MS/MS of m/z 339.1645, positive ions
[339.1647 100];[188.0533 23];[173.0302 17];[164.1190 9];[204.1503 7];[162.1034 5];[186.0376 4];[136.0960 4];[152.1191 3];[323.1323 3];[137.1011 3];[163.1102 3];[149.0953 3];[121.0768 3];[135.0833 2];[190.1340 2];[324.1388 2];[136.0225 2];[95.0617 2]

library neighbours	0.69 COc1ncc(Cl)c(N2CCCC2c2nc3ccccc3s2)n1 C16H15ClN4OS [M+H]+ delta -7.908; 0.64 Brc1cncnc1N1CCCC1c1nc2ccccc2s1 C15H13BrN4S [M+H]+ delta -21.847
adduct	[M+H]+
neutral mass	338.1565
candidate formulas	C19H22N4S (+2.1 ppm), C9H20F2N10S (+3.3 ppm), C15H28ClFN2OS (-6.7 ppm), C17H32Cl2S (-8.7 ppm); 46 CHNOPSFCl formulas within 10 ppm
formula	C19H22N4S
fragments	204.1503 C12H18N3+, 188.0533 C11H10NS+, 186.0376 C11H8NS+, 173.0302 C10H7NS+, 164.1190 C9H14N3+, 162.1034 C9H12N3+, 152.1191 C8H14N3+
smiles	CC(C)(C)c1nccc(N2CCCC2c2nc3ccccc3s2)n1
name	2-[1-(2-tert-butylpyrimidin-4-yl)pyrrolidin-2-yl]-1,3-benzothiazole
instrument	Bruker timsTOF Pro 2
collision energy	stepped 20/40/60 eV
ccs	179.4
